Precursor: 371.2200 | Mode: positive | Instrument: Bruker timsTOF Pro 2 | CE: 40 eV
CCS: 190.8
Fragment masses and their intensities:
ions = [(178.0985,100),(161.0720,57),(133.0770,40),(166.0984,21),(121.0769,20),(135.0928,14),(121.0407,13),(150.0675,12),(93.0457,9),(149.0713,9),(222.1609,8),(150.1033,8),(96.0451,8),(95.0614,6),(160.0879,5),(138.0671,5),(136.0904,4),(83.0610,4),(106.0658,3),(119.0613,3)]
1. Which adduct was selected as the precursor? [M+H]+
2. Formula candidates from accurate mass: C19H26N6O2 (+2.7 ppm), C17H36FO3PS (+5.5 ppm), C16H32F2N2O3S (+6.9 ppm), C24H26N4 (-8.2 ppm), C27H27F (+8.2 ppm); 51 CHNOPSFCl formulas within 10 ppm
3. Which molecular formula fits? C19H26N6O2
4. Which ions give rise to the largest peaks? 178.0985 C9H12N3O+; 166.0984 C8H12N3O+; 161.0720 C9H9N2O+; 150.0675 C7H8N3O+; 135.0928 C8H11N2+; 133.0770 C8H9N2+; 121.0769 C7H9N2+; 121.0407 C6H5N2O+
5. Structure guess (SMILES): Cc1cnc(C(=O)NCC2CC(=O)N(C(C)(C)C)C2c2cnn(C)c2)cn1
